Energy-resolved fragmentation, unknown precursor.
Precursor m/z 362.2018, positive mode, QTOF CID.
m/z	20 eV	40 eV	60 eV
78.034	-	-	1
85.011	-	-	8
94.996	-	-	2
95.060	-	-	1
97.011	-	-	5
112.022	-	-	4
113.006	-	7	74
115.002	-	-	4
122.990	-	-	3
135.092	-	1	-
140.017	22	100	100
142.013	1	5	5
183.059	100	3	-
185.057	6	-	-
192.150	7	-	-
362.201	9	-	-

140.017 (C6H6NOS+) becomes the base peak at high energy, while 183.059 (C8H11N2OS+) holds that role at low energy.
Adduct	[M+H]+
Formula	C18H27N5OS
Smiles	O=C(N)c1csc(CN(C)CC2CCCN(C)C2c2cnn(C)c2)c1
